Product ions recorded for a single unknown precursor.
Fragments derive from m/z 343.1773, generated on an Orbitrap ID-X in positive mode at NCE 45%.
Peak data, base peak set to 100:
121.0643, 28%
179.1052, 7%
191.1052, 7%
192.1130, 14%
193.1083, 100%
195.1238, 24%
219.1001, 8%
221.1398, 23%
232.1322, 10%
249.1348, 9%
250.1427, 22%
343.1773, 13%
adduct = [M+H]+
formula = C18H22N4O3
groups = amide, benzene ring, morpholine, pyrimidine
smiles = CC(Oc1ccccc1)C(=O)NCc1nccc(N2CCOCC2)n1
